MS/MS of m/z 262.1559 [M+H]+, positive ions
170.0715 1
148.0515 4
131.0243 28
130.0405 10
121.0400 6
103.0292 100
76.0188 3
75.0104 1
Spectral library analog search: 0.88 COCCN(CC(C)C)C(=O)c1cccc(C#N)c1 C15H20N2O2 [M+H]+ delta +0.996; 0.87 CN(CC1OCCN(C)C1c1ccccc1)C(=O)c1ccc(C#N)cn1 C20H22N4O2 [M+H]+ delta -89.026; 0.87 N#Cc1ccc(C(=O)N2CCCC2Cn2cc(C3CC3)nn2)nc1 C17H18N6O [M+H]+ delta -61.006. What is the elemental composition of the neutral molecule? C14H19N3O2. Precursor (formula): C14H20N3O2+. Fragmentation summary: 148.0515 C7H6N3O+; 131.0243 C7H3N2O+; 130.0405 C7H4N3+; 121.0400 C6H5N2O+; 103.0292 C6H3N2+. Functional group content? amide, alcohol, nitrile, pyridine. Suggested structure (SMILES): CC(C)(C)CC(CO)NC(=O)c1ccc(C#N)cn1. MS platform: Bruker timsTOF Pro 2. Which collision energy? 40 eV.
